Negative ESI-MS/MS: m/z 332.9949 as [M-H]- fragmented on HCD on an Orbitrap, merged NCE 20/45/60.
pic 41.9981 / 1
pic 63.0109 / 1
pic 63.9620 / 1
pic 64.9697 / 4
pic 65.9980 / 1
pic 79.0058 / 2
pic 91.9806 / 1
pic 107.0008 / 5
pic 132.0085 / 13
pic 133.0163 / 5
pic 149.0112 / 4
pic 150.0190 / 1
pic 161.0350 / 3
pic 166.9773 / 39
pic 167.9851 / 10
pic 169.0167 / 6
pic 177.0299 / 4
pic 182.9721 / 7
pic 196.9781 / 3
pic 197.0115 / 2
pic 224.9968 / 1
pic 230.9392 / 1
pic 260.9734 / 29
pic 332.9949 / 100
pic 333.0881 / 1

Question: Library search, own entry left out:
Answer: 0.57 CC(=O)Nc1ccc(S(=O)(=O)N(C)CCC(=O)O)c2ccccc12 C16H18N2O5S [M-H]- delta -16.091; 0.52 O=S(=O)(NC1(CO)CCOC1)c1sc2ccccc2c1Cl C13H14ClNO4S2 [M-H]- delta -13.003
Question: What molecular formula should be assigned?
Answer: C11H11ClN2O6S
Question: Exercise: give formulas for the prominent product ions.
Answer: 260.9734 C8H6ClN2O4S-, 167.9851 C7H3ClNO2-, 132.0085 C7H2NO2-, 64.9697 HO2S-
Question: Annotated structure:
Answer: C(=O)(O)CCN(C)S(=O)(=O)c1cc2oc(=O)[nH]c2cc1Cl
